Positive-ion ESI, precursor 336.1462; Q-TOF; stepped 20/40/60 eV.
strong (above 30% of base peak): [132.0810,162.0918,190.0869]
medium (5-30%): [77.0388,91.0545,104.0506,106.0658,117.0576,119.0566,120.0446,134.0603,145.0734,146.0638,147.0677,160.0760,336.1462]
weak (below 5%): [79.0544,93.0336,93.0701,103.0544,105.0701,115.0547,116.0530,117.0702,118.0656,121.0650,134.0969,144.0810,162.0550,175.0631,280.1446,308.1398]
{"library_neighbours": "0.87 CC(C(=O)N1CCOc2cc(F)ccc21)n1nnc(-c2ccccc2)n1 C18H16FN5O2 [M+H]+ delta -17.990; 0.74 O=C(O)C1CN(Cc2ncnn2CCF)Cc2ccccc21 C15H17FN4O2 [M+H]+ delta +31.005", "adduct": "[M+H]+", "neutral_mass": "335.1382", "formula": "C18H17N5O2", "fragments": "190.0869 C11H12NO2+; 162.0918 C10H12NO+; 134.0603 C8H8NO+; 132.0810 C9H10N+; 91.0545 C7H7+", "groups": "amide, benzene ring", "smiles": "CC(C(=O)N1CCOc2ccccc21)n1nnc(-c2ccccc2)n1"}
